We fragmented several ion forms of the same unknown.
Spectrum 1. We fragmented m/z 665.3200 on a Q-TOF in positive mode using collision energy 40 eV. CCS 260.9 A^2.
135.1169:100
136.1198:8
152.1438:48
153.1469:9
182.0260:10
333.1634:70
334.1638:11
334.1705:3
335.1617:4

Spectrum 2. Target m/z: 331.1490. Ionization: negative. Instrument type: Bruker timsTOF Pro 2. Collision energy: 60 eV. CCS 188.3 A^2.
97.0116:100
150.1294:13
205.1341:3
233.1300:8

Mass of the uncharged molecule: 332.1564 from 665.3200 as [2M+H]+; 332.1563 from 331.1490 as [M-H]-.
Which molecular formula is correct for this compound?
C18H24N2O2S
Major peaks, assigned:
from the [2M+H]+ precursor, 333.1634 C18H25N2O2S+; 182.0260 C8H8NO2S+; 152.1438 C10H18N+; 135.1169 C10H15+
Putative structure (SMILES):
Cc1ccc(C(=O)NCC(=O)NC23CC4CC(CC(C4)C2)C3)s1
Give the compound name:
N-(adamantan-1-yl)-2-[(5-methylthiophen-2-yl)formamido]acetamide
